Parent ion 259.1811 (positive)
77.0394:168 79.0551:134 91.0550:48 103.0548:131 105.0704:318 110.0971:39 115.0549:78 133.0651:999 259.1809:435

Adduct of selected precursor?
[M+H]+
Which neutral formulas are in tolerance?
C16H22N2O (+2.4 ppm), C15H27ClO (-4.7 ppm), C11H22F4N2 (+7.4 ppm); 7 CHNOPSFCl formulas within 10 ppm
MolecularFormula:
C16H22N2O
Top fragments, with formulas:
133.0651 C9H9O+; 115.0549 C9H7+; 110.0971 C7H12N+; 105.0704 C8H9+; 103.0548 C8H7+; 91.0550 C7H7+; 79.0551 C6H7+; 77.0394 C6H5+
Marker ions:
91.0550 = benzyl/tropylium; 77.0394 = phenyl
Inferred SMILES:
CCc1ccccc1C(=O)N1CC2CCC(N)C2C1
MS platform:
Bruker timsTOF Pro 2
CE:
stepped 20/40/60 eV
CCS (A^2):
163.1
